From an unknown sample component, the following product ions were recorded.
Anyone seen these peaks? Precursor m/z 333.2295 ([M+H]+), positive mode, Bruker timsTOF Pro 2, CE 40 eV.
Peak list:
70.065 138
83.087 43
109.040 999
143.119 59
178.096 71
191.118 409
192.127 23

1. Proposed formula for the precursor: C18H29N4O2+
2. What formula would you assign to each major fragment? 191.118 C11H15N2O+, 109.040 C5H5N2O+, 70.065 C4H8N+
3. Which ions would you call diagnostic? 70.065 = pyrrolinium (proline/pyrrolidine immonium)
4. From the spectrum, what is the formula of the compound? C18H28N4O2
5. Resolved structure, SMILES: Cc1c(C(=O)N2CCCC2C(=O)N(C)C)cnn1C1CCCCC1
